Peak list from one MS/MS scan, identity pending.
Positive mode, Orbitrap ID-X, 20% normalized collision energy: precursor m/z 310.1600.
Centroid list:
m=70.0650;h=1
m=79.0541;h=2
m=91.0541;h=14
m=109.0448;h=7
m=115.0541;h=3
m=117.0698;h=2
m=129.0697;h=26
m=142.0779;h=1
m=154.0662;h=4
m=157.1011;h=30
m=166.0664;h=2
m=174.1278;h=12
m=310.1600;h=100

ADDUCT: [M+H]+
NEUTRAL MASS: 309.1529
FRAGMENTS: 174.1278 C12H16N+; 157.1011 C12H13+; 154.0662 C8H9FNO+; 129.0697 C10H9+; 109.0448 C7H6F+; 91.0541 C7H7+
DIAGNOSTIC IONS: 109.0448 = fluorobenzyl, 91.0541 = benzyl/tropylium
FORMULA: C20H20FNO
SMILES: O=C(Cc1ccc(F)cc1)N1CC2(CC(c3ccccc3)C2)C1
